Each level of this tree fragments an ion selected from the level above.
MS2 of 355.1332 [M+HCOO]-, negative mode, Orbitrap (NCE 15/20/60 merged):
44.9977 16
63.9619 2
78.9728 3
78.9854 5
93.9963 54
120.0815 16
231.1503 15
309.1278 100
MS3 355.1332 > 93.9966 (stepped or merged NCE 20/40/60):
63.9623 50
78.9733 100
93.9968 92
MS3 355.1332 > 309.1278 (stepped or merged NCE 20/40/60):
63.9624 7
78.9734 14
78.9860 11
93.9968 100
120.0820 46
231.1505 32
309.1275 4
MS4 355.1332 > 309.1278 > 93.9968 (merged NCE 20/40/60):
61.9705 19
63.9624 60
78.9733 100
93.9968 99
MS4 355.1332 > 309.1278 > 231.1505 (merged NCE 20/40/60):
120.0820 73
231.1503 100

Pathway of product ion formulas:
C16H23N2O5S- -(C15H19NO3)-> CH4NO2S-
C16H23N2O5S- -(CH2O2)-> C15H21N2O3S- -(C14H17NO)-> CH4NO2S-
C16H23N2O5S- -(CH2O2)-> C15H21N2O3S- -(CH2O2S)-> C14H19N2O-
Q: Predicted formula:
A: C15H22N2O3S
Q: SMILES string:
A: Cc1cc(C)cc(NC(=O)C2CCN(S(C)(=O)=O)CC2)c1
